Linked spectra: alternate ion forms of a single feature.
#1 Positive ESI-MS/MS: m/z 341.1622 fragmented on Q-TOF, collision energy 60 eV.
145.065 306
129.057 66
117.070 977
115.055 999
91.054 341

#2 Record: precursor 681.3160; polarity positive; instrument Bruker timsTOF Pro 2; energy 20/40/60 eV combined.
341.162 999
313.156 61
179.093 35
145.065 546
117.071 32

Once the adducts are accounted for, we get 340.1549 from 341.1622 as [M+H]+; 340.1544 from 681.3160 as [2M+H]+.
1. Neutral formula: C18H20N4O3
2. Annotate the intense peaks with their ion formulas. from the [M+H]+ precursor, 145.065 C10H9O+, 129.057 C9H7N+, 117.070 C9H9+, 115.055 C9H7+, 91.054 C7H7+
3. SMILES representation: O=C(NC1CC(C(=O)O)CC1n1ccnn1)c1cccc2c1CCC2
